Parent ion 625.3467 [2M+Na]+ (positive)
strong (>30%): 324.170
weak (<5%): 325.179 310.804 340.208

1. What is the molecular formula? C17H23N3O2
2. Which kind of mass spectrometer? Bruker timsTOF Pro 2
3. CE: stepped 20/40/60 eV
4. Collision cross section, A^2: 236.8
